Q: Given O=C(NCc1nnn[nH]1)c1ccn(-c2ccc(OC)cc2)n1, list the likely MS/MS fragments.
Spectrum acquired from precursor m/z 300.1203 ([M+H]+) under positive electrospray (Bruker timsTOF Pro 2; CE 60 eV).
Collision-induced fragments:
158.048 78
157.040 15
146.061 11
142.053 61
141.046 13
130.053 100
129.045 47
115.041 16
114.034 17
104.037 11
103.042 31
79.042 10
Ion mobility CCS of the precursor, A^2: 173.8
